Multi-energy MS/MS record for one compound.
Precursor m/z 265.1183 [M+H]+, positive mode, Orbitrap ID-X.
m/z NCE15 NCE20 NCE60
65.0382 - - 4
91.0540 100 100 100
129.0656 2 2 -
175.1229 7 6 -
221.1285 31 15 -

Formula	C13H16N2O4
Smiles	O=C(O)C1CCCN(C(=O)OCc2ccccc2)N1
